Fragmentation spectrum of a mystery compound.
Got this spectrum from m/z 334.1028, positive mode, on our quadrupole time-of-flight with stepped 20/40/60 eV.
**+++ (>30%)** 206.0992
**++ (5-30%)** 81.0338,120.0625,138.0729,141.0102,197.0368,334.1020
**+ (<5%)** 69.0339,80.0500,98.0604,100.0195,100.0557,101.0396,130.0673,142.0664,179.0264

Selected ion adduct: [M+H]+. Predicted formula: C15H18ClF2NO3. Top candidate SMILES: O=C(CCCOc1ccc(Cl)cc1)N1CC(F)(F)CC1CO.
